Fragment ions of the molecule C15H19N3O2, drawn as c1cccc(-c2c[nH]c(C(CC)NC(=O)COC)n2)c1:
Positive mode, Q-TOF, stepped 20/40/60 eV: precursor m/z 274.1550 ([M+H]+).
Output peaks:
peak_list = [(185.108,100,"C12H13N2+"),(118.065,32),(91.055,27),(274.156,12,"C15H20N3O2+"),(117.058,11),(144.069,7,"C9H8N2+"),(145.076,5,"C9H9N2+"),(157.076,3,"C10H9N2+")]
